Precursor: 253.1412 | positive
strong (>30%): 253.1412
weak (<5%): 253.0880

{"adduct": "[M+Na]+", "neutral_mass": "230.1518", "candidate_formulas": "C12H22O4 (+0.7 ppm)", "formula": "C12H22O4", "rdbe": "2", "instrument": "Orbitrap ID-X", "collision_energy": "30% (normalized)"}
